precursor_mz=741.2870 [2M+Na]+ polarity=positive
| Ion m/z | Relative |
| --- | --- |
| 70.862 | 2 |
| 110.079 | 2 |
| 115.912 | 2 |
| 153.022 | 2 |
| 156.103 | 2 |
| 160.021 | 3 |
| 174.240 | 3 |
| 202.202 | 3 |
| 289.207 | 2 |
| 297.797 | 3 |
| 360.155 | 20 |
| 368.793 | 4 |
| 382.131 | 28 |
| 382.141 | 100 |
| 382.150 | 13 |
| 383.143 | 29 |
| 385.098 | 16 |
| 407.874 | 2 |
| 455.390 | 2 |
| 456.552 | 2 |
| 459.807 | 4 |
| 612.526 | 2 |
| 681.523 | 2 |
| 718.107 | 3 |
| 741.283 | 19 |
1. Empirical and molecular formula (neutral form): C18H21N3O5
2. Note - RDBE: 10
3. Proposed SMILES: CCc1noc(C2CC(O)CN2C(=O)CCc2cccc3c2OCO3)n1
4. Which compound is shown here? 3-(1,3-dioxaindan-4-yl)-1-[(2R,4S)-2-(3-ethyl-1,2,4-oxadiazol-5-yl)-4-hydroxypyrrolidin-1-yl]propan-1-one
5. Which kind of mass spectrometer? Bruker timsTOF Pro 2
6. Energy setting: stepped 20/40/60 eV
7. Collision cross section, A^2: 243.1
